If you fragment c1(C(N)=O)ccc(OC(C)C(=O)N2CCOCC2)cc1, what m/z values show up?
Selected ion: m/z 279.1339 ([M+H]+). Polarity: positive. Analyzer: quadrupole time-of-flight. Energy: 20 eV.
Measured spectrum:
164.0713;1000 = C9H10NO2+
279.1348;656 = C14H19N2O4+
114.0915;402 = C6H12NO+
143.0946;339 = C7H13NO2+
88.0760;312 = C4H10NO+
142.0869;130 = C7H12NO2+
138.0555;103 = C7H8NO2+
192.0658;80 = C10H10NO3+
136.0762;71 = C8H10NO+
262.1086;70 = C14H16NO4+
86.0602;44 = C4H8NO+
87.0679;35 = C4H9NO+
Collision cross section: 168.9
